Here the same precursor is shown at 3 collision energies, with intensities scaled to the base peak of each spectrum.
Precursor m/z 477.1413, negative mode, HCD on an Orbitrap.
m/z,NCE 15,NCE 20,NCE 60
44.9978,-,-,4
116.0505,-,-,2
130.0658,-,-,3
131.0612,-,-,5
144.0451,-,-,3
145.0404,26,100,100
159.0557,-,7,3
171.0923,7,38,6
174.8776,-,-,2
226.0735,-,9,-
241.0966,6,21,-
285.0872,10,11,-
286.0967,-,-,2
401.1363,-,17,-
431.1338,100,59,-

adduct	[M+HCOO]-
fragments	285.0872 C15H13N2O4-, 241.0966 C14H13N2O2-, 171.0923 C11H11N2-, 145.0404 C8H5N2O-
formula	C23H20N4O5
smiles	CC1(C)C(=O)N2c3ccccc3C3(CC(n4cnc5ccccc5c4=O)C(=O)O3)C2N1O
name	Tryptoquivaline G
